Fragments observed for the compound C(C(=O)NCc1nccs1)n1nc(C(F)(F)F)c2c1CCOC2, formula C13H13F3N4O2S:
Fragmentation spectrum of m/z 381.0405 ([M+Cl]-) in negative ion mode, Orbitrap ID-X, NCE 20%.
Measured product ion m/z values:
major [> 30 %]: 345.0638 [C13H12F3N4O2S-]
moderate [5–30 %]: 150.0165,151.0201
minor [≤ 5 %]: 191.0438 [C7H6F3N2O-]
